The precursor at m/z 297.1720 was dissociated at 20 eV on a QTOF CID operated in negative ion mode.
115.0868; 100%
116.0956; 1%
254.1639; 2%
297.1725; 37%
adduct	[M-H]-
neutral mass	298.1794
formula	C17H22N4O
fragments	115.0868 C5H11N2O-
smiles	CC(C)N(C)C(=O)NCc1ccc(Nc2ccncc2)cc1
